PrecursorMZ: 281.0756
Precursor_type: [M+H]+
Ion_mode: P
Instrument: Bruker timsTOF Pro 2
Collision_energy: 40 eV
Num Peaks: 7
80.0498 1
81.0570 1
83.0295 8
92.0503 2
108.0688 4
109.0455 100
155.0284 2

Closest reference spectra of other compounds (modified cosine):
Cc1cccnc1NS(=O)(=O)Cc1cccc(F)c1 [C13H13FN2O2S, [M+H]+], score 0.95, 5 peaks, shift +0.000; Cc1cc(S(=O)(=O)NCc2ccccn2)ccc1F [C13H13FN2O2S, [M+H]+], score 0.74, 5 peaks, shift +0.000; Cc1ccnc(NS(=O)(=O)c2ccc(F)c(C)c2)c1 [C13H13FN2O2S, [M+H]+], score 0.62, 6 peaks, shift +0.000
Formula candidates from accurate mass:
C13H13FN2O2S (+0.5 ppm), C21H9F (-1.8 ppm), C15H17ClOS (-1.9 ppm), C8H14ClFN6S (+3.6 ppm), C7H15F3N2O4S (-7.6 ppm); 41 CHNOPSFCl formulas within 10 ppm
What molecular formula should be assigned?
C13H13FN2O2S
What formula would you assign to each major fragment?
109.0455 C7H6F+
Rings/DBs:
8
What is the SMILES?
Cc1cccc(NS(=O)(=O)Cc2cccc(F)c2)n1
